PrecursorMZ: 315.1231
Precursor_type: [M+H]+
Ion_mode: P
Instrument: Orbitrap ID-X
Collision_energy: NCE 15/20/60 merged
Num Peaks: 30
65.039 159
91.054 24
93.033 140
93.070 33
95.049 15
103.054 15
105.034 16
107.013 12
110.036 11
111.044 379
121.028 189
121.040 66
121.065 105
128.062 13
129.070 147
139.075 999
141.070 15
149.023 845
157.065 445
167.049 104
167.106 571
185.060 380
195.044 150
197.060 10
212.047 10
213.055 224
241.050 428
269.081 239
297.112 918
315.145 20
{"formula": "C18H18O5", "smiles": "CCOc1ccc(C(=O)c2ccccc2C(=O)O)cc1OCC", "name": "2-(3,4-diethoxybenzoyl)benzoic Acid"}
